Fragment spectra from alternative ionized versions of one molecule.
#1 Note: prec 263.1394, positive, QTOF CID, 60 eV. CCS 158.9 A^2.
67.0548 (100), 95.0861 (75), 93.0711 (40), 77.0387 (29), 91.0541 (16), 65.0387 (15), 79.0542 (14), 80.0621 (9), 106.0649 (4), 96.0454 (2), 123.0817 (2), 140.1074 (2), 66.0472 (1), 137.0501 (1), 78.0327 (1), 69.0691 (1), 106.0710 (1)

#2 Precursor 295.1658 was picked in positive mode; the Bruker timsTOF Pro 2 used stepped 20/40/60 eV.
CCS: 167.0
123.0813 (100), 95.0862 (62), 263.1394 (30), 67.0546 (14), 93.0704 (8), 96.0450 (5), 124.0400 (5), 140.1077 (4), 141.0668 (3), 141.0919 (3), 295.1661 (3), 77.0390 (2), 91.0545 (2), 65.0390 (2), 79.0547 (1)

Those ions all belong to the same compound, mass 294.1583 from 263.1394 as [M+H-CH3OH]+, 294.1585 from 295.1658 as [M+H]+.
- Deduce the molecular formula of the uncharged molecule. C15H22N2O4
- Annotate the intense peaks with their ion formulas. from the [M+H]+ precursor, 263.1394 C14H19N2O3+, 123.0813 C8H11O+, 95.0862 C7H11+, 93.0704 C7H9+, 67.0546 C5H7+
- Name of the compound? methyl 2-[2-(5-methyl-1,2-oxazol-3-yl)acetamido]cycloheptane-1-carboxylate
- Elucidated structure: COC(=O)C1CCCCCC1NC(=O)Cc1cc(C)on1
